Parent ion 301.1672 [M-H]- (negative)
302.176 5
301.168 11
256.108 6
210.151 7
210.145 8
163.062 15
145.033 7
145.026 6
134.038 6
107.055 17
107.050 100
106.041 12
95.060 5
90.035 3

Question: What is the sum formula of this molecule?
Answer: C16H22N4O2
Question: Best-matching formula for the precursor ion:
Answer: C16H21N4O2-
Question: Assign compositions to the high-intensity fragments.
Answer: 256.108 C14H14N3O2-, 107.050 C7H7O-, 95.060 C5H7N2-, 90.035 C6H4N-
Question: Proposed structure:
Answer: Cc1ccc(C(=O)NCC(c2cnn(C)c2)N(C)C)c(O)c1
Question: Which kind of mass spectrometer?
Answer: Bruker timsTOF Pro 2
Question: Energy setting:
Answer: 40 eV
Question: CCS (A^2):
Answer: 176.0
